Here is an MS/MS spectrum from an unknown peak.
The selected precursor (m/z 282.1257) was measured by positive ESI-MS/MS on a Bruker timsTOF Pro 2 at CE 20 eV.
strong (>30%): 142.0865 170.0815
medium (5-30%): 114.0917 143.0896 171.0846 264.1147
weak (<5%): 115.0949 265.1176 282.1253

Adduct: [M+H]+
Neutral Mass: 281.1176
Precursor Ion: C13H17FN3O3+
Fragments: 264.1147 C13H15FN3O2+; 170.0815 C8H12NO3+; 142.0865 C7H12NO2+; 114.0917 C6H12NO+
Neutral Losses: H2O (water) to 264.1147
Formula: C13H16FN3O3
Rdbe: 7
Groups: amide, lactam, alcohol, pyridine, aryl fluoride
Smiles: O=C(CN1CCCCC(O)C1=O)Nc1ccc(F)cn1
